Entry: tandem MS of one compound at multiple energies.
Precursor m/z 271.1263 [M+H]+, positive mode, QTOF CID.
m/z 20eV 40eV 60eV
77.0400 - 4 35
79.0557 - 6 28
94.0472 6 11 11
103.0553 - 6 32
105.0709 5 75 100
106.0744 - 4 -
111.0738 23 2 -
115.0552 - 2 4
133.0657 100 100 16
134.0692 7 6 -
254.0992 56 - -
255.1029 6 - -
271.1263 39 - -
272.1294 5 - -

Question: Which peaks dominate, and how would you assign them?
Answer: 254.0992 C13H14F2NO2+; 111.0738 C3H9F2N2+; 94.0472 C3H6F2N+
Question: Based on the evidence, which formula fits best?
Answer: C13H16F2N2O2
Question: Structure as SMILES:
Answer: NCC(F)(F)CNC(=O)C1CCOc2ccccc21
Question: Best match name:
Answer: N-(3-amino-2,2-difluoropropyl)-3,4-dihydro-2H-1-benzopyran-4-carboxamide
